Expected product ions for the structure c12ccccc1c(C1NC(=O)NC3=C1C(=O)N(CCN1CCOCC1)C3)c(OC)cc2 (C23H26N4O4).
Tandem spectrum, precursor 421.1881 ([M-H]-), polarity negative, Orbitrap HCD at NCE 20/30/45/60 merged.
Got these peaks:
41.9980:3 148.0148:11 162.0305:4 163.0383:5 190.0499:3 263.1147:100 421.1874:33
